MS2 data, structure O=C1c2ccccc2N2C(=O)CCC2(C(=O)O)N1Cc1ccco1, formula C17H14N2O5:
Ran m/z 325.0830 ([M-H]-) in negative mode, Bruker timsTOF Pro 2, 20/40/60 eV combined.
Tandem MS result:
77.0395 = 3 = C6H5-
81.0338 = 12 = C5H5O-
116.0377 = 6
130.0654 = 3 = C9H8N-
144.0318 = 7
144.0458 = 15 = C9H6NO-
145.0410 = 6 = C8H5N2O-
158.0610 = 37 = C10H8NO-
159.0585 = 15 = C9H7N2O-
160.0392 = 6 = C9H6NO2-
169.0415 = 4 = C10H5N2O-
171.0563 = 79 = C10H7N2O-
173.0719 = 9 = C10H9N2O-
186.0564 = 11 = C11H8NO2-
198.0431 = 3
199.0513 = 100 = C11H7N2O2-
201.0672 = 23 = C11H9N2O2-
253.0979 = 16 = C15H13N2O2-
281.0938 = 50 = C16H13N2O3-
325.0837 = 27 = C17H13N2O5-
CCS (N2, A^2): 173.0
